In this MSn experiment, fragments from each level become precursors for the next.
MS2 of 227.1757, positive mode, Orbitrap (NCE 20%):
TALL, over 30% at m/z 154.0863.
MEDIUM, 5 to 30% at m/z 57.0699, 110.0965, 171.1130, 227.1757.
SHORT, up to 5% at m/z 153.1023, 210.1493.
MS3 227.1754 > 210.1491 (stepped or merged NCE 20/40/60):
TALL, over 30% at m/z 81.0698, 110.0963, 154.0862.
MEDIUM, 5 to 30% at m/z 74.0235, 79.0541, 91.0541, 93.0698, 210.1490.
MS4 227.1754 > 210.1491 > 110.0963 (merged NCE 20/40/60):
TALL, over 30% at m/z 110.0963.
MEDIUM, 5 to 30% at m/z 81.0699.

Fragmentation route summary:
C12H23N2O2+ -(H3N)-> C12H20NO2+ -(C5H8O2)-> C7H12N+
Which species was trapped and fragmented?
[M+H]+
Formula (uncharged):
C12H22N2O2
Which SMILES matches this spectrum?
CC(C)(C)OC(=O)N1CC2CC(N)CC2C1
